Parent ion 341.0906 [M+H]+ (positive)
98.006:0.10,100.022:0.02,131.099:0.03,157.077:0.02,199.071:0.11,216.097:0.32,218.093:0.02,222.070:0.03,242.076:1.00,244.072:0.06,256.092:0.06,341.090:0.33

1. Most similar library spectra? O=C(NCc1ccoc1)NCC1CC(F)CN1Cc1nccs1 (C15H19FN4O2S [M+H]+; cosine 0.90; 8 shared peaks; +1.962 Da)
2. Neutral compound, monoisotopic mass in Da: 340.0828
3. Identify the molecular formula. C14H17FN4OS2
4. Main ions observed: 256.092 C11H15FN3OS+, 242.076 C10H13FN3OS+, 216.097 C9H15FN3S+, 199.071 C9H12FN2S+, 98.006 C4H4NS+
5. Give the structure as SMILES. O=C(NCC1CC(F)CN1Cc1nccs1)Nc1ccsc1
6. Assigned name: 3-{[(2S,4S)-4-fluoro-1-[(1,3-thiazol-2-yl)methyl]pyrrolidin-2-yl]methyl}-1-(thiophen-3-yl)urea
7. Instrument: Bruker timsTOF Pro 2
8. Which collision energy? 20 eV
9. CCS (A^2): 173.8
